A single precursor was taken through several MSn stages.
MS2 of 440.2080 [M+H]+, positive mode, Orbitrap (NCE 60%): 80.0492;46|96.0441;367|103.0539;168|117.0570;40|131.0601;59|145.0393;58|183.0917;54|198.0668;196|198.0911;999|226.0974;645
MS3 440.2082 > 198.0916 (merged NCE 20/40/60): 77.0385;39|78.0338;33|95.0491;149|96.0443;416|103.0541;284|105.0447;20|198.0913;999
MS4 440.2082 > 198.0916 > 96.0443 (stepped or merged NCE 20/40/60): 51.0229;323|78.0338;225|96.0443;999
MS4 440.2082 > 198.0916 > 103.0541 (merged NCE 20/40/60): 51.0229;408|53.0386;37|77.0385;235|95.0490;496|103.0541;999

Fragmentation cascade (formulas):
C26H26N5O2+ -(C13H14N4O)-> C13H12NO+ -(C8H6)-> C5H6NO+
C26H26N5O2+ -(C13H14N4O)-> C13H12NO+ -(C5H5NO)-> C8H7+
What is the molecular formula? C26H25N5O2
Top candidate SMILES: O=C(Nc1cc(C2CC2)nn1-c1ccccc1)NC(Cn1ccccc1=O)c1ccccc1
